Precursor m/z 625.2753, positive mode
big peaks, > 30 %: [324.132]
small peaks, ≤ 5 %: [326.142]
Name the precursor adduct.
[2M+Na]+
Best-fit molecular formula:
C16H19N3O3
MS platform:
Bruker timsTOF Pro 2
CE:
20/40/60 eV combined
Collision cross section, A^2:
234.4
